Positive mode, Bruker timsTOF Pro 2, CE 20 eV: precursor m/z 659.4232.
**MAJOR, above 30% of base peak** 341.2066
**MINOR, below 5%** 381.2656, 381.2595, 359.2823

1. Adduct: [2M+Na]+
2. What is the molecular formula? C16H26N6O
3. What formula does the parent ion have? C32H52N12NaO2+
4. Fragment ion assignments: 341.2066 C16H26N6NaO+
